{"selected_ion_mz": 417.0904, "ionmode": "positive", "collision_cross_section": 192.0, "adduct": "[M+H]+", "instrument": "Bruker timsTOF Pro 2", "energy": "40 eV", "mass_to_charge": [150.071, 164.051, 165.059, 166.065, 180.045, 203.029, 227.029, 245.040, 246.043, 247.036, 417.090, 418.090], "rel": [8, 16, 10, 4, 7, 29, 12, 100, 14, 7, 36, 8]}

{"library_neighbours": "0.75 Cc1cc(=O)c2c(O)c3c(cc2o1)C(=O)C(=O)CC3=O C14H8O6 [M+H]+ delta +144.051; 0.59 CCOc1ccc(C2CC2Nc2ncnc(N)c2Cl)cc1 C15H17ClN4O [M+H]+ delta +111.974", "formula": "C18H16F4N2O3S", "fragments": "227.029 C9H8FN2O2S+, 203.029 C7H8FN2O2S+, 164.051 C9H7FNO+", "smiles": "CC(NS(=O)(=O)c1cc2c(cc1F)NC(=O)CC2)c1ccccc1C(F)(F)F", "name": "7-fluoro-2-oxo-N-{1-[2-(trifluoromethyl)phenyl]ethyl}-1,2,3,4-tetrahydroquinoline-6-sulfonamide"}
